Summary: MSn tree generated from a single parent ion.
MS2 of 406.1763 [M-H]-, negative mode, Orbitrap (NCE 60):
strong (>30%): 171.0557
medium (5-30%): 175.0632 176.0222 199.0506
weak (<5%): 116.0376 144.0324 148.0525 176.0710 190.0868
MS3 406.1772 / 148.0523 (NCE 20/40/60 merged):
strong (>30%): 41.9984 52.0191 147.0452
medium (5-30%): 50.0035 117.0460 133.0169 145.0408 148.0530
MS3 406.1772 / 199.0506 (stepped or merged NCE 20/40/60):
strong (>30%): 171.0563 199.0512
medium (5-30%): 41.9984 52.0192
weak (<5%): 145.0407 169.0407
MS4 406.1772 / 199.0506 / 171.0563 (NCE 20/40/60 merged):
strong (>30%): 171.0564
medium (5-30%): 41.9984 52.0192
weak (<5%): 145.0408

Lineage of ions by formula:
C23H24N3O4-, minus C12H17NO2 gives C11H7N2O2-, minus CO gives C10H7N2O-
Question: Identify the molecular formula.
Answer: C23H25N3O4
Question: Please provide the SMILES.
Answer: COc1ccc(C2CCCN2C(=O)CCc2nc(=O)c3ccccc3[nH]2)cc1OC
Question: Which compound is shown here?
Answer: 2-{3-[2-(3,4-dimethoxyphenyl)pyrrolidin-1-yl]-3-oxopropyl}-3,4-dihydroquinazolin-4-one
